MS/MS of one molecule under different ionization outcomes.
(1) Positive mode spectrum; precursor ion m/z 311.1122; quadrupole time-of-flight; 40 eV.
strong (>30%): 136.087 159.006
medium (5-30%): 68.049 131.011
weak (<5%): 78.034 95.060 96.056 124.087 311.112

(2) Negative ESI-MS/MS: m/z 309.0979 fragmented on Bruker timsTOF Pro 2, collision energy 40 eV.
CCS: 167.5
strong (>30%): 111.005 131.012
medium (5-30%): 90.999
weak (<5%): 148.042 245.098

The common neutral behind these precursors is 310.1049 from 311.1122 as [M+H]+, 310.1052 from 309.0979 as [M-H]-.
{"formula": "C14H13F3N4O", "fragments": "from the [M+H]+ precursor, 159.006 C7H2F3O+, 136.087 C7H10N3+, 131.011 C6H2F3+, 124.087 C6H10N3+", "smiles": "Cc1nnc(CNC(=O)c2cc(F)c(F)cc2F)n1C1CC1", "name": "N-[(4-cyclopropyl-5-methyl-4H-1,2,4-triazol-3-yl)methyl]-2,4,5-trifluorobenzamide"}
